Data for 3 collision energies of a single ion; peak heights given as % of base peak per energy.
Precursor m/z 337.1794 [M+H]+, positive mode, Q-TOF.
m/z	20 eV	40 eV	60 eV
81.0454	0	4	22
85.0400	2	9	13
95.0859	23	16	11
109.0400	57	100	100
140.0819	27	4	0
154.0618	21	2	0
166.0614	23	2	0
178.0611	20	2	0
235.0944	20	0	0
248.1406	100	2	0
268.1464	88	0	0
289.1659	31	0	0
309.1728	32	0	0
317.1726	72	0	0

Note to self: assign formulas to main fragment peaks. 317.1726 C15H21N6O2+; 235.0944 C9H11N6O2+; 109.0400 C5H5N2O+; 95.0859 C7H11+; 85.0400 C3H5N2O+. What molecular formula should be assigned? C15H21FN6O2. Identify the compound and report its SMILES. Cc1nnc(Cn2nnc(C(=O)NCC3CCC(F)CC3)c2C)o1.
